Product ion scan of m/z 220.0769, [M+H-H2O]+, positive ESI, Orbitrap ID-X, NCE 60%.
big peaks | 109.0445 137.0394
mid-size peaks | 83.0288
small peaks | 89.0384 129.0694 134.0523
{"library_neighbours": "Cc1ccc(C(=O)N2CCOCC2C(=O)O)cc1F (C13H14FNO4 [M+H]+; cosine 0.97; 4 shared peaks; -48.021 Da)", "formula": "C12H12FNO3", "precursor_ion": "C12H11FNO2+", "diagnostic_ions": "109.0445 = fluorobenzyl", "smiles": "N(C(=O)c1cc(C)ccc1F)C1(C(=O)O)CC1"}
